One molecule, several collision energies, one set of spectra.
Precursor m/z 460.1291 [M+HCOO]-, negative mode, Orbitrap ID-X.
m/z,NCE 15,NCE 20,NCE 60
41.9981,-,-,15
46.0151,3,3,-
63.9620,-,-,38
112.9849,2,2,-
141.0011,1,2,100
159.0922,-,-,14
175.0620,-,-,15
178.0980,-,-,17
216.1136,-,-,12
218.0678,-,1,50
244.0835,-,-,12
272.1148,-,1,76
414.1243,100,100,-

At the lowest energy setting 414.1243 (C19H20N5O4S-) is the base peak; at the highest, 141.0011 (C6H5O2S-) is.
Q: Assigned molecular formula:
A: C19H21N5O4S
Q: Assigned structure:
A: c1(-n2ncc(C(=O)NC(CC)CS(=O)(=O)c3ccccc3)c2C)ccc(=O)[nH]n1
